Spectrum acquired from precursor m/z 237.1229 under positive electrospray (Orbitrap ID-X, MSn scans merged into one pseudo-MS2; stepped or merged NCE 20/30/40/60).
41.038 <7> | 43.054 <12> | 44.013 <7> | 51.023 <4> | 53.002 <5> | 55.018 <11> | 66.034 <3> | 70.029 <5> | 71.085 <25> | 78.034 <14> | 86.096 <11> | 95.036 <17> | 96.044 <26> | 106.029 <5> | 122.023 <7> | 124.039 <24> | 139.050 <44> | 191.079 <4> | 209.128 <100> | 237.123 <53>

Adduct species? [M+H]+. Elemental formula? C12H16N2O3. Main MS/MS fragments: 209.128 C11H17N2O2+, 139.050 C6H7N2O2+, 124.039 C6H6NO2+, 96.044 C5H6NO+, 95.036 C5H5NO+, 78.034 C5H4N+, 71.085 C5H11+, 43.054 C3H7+. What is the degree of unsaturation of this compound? 6. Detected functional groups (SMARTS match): carboxylic acid, amide, pyridine. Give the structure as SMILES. CC(C)(C)CNC(=O)c1ccc(C(=O)O)nc1. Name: 5-[(2,2-dimethylpropyl)carbamoyl]pyridine-2-carboxylic acid.
